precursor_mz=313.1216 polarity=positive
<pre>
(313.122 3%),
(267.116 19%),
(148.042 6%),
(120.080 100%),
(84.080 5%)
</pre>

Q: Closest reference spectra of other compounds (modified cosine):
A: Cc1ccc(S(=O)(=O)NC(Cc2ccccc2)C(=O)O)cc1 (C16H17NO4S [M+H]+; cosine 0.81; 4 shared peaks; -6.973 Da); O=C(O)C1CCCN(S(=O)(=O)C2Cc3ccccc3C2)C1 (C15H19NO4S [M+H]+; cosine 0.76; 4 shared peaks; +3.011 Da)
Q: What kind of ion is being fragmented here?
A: [M+H]+
Q: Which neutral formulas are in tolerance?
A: C14H20N2O4S (-0.2 ppm), C8H21N6O3PS (+3.1 ppm), C11H21FN2O5S (-3.8 ppm), C7H17F5N6S (-4.0 ppm), C16H21ClO4 (+4.8 ppm); 24 CHNOPSFCl formulas within 5 ppm
Q: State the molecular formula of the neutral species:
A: C14H20N2O4S
Q: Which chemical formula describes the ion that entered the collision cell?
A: C14H21N2O4S+
Q: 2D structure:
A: CC1CCCN1S(=O)(=O)NC(Cc1ccccc1)C(=O)O
Q: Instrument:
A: Orbitrap ID-X
Q: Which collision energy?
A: NCE 20%
